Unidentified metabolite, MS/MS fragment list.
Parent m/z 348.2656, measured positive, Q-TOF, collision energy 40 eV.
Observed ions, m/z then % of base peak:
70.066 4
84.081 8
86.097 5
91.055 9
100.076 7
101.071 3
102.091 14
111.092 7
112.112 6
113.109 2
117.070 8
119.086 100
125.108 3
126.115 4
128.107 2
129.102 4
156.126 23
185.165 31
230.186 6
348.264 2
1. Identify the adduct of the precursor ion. [M+H]+
2. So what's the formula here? C20H33N3O2
3. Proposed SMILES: CCC1CN(CC(=O)NC(C)c2ccccc2C)CCN1CC(C)O
